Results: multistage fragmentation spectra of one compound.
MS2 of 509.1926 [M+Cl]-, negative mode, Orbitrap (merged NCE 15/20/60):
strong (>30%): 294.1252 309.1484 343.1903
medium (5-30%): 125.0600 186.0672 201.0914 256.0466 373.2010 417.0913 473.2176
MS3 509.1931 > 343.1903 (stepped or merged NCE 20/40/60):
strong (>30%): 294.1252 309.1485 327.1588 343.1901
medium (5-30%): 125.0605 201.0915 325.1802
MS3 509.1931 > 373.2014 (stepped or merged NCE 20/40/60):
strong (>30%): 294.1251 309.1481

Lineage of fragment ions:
C26H34ClO8- -(C4H5ClO3)-> C22H29O5-
Q: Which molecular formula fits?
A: C26H34O8
Q: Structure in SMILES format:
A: CC1CC2C(C(O)CC3(C)C2CCC3(O)C(=O)COC(=O)CCC(=O)O)C2(C)C=CC(=O)C=C12
Q: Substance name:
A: Methylprednisolone hemisuccinate
